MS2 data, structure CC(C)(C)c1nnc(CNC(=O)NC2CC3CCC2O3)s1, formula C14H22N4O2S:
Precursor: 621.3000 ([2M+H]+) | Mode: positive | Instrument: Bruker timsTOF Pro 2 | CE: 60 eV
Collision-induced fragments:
79.054:5[C6H7+] 143.066:17[C6H11N2S+] 155.065:6[C7H11N2S+] 172.092:100[C7H14N3S+] 198.069:15[C8H12N3OS+]
